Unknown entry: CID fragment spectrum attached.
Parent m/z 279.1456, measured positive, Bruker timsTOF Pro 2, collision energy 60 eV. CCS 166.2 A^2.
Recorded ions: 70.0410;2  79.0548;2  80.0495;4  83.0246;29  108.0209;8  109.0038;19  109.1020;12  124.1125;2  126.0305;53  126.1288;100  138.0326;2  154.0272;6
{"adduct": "[M+H]+", "precursor_ion": "C13H19N4O3+", "formula": "C13H18N4O3", "smiles": "Nc1c(C(=O)N2CC3CCCCC3C2)[nH]c(=O)[nH]c1=O", "name": "5-amino-6-(octahydro-1H-isoindole-2-carbonyl)-1,2,3,4-tetrahydropyrimidine-2,4-dione"}
